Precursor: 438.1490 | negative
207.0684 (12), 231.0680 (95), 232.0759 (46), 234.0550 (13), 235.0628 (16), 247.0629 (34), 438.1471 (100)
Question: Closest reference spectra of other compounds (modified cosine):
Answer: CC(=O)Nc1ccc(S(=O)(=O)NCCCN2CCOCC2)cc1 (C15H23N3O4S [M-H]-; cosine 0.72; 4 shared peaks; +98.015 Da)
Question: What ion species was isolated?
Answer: [M-H]-
Question: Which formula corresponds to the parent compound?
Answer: C23H25N3O4S
Question: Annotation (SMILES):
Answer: O=c1[nH]c2c(c3ccccc13)Cc1cc(S(=O)(=O)NCCCN3CCOCC3)ccc1-2
Question: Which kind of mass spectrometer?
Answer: Orbitrap ID-X
Question: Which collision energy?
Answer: 45% (normalized)
